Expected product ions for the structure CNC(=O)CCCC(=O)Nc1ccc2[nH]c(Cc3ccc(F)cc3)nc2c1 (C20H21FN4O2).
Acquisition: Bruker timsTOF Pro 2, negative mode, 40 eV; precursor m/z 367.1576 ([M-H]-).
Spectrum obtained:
- 0-5%: 84.045, 266.074
- 5-30%: 239.086, 294.105, 367.158
- 30-100%: 131.049, 240.094
